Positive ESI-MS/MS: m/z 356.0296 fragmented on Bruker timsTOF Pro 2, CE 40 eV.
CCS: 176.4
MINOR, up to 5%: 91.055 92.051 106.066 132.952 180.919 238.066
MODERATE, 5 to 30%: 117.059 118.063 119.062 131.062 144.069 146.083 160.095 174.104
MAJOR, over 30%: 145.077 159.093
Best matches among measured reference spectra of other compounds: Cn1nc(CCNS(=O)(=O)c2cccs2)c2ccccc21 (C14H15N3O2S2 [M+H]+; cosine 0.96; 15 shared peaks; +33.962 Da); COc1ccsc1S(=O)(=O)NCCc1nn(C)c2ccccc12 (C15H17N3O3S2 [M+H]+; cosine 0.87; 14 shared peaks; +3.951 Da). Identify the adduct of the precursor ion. [M+H]+. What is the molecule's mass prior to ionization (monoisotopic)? 355.0216. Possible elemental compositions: C13H6N7O4P (+1.2 ppm), C14H14ClN3O2S2 (+2.0 ppm), C10H13NO11S (+3.9 ppm), C11H12ClF2N3O4S (+5.1 ppm), C7H10F5N5O2S2 (+7.6 ppm); 134 CHNOPSFCl formulas within 10 ppm. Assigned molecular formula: C14H14ClN3O2S2. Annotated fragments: 238.066 C10H12N3O2S+, 180.919 C4H2ClO2S2+, 174.104 C10H12N3+, 159.093 C10H11N2+. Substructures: sulfonamide; benzene ring; thiophene; pyrazole; aryl chloride. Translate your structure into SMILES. Cn1nc(CCNS(=O)(=O)c2ccc(Cl)s2)c2ccccc21.
